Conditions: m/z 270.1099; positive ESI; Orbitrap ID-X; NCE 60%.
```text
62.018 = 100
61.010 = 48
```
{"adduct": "[M+Na]+", "formula": "C14H17NO3", "precursor_ion": "C14H17NNaO3+"}
